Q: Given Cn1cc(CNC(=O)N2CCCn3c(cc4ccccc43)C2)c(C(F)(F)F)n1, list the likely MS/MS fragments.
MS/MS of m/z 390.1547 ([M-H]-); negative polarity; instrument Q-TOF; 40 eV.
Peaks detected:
116.050:100[C8H6N-] 129.060:10 129.064:7 149.031:19 149.044:2 153.105:2 157.078:12 185.109:15[C12H13N2-] 190.022:2 204.039:87[C7H5F3N3O-]
Collision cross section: 188.7
